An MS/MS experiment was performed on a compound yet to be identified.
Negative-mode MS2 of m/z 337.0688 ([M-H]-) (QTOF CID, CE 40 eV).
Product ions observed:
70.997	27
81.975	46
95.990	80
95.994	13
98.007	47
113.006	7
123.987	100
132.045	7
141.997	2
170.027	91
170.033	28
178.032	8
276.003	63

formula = C15H18N2O3S2
smiles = CCOC(=O)c1sc(C(C)NC(=O)c2cscc2C)nc1C
